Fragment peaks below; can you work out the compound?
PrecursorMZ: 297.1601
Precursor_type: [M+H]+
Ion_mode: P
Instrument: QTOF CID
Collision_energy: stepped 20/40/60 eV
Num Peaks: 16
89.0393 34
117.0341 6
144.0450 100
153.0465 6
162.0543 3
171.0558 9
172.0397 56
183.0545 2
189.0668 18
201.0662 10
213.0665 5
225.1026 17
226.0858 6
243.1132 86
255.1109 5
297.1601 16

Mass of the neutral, [M+H]+ basis: 297.1601 - 1.0073 = 296.1528 Da
Within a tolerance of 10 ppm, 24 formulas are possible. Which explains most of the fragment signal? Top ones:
C18H20N2O2 +1.2 ppm, 100%
C13H21ClN6 +4.1 ppm, 99%
C11H17FN8O +6.4 ppm, 96%
C18H20N2O2 explains the most fragment signal, so it is taken as the formula (+1.2 ppm, 10 rings plus double bonds).
Can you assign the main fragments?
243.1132 C14H15N2O2+, loss of C4H6
226.0858 C14H12NO2+, loss of C4H9N
225.1026 C14H13N2O+, loss of C4H8O
201.0662 C11H9N2O2+, loss of C7H12
189.0668 C10H9N2O2+, loss of C8H12
172.0397 C10H6NO2+, loss of C8H15N
171.0558 C10H7N2O+, loss of C8H14O
153.0465 C10H5N2+, loss of C8H16O2
144.0450 C9H6NO+, loss of C9H15NO
These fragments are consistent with N,N-bis(cyclopropylmethyl)-1-oxo-1,2-dihydroisoquinoline-3-carboxamide, C18H20N2O2 (O=C(c1cc2ccccc2c(=O)[nH]1)N(CC1CC1)CC1CC1).
